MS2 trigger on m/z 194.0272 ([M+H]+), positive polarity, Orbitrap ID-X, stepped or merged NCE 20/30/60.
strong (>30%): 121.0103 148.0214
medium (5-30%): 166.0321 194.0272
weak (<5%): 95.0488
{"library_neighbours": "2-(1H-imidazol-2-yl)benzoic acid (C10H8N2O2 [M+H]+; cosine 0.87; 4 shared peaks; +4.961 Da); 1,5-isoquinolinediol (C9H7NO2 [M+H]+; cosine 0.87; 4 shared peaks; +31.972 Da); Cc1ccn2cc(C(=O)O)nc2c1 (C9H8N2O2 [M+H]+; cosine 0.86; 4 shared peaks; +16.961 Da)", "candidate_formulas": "C7HF2N5 (-0.4 ppm), C9H7NO2S (+0.9 ppm)", "formula": "C9H7NO2S", "fragments": "166.0321 C8H8NOS+, 148.0214 C8H6NS+", "neutral_losses": "CO (carbon monoxide) to 166.0321, CH2O2 (formic acid (or H2O + CO)) to 148.0214", "rdbe": "7", "smiles": "OC(=O)Cc1nsc2ccccc12", "name": "1,2-Benzisothiazole-3-acetic acid"}
